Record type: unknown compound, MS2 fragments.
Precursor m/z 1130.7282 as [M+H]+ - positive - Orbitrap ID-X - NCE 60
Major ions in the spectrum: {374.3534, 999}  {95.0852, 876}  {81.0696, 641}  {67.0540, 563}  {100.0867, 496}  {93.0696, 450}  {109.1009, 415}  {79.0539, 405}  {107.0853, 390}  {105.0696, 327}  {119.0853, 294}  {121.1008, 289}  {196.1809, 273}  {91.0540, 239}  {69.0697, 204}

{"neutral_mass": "1129.7237", "diagnostic_ions": "69.0697 = prenyl cation", "formula": "C58H103N3O18", "np_class": "Polyketides > Macrolides", "groups": "carboxylic acid; ester; lactone; alcohol; guanidine", "smiles": "CN=C(N)NCCCCCC=C(C)CC(C)C1OC(=O)C(C)C(O)C=CC(C)C(O)CC(O)C(C)C(O)CCC(C)C(O)CC2(O)OC(CC(OC(=O)CC(=O)O)CC(O)CC(O)C(C)C(O)C(C)=CCCC1C)CC(O)C2O", "name": "Guanidylfungin A", "reported_from": "Streptomyces hygroscopicus"}
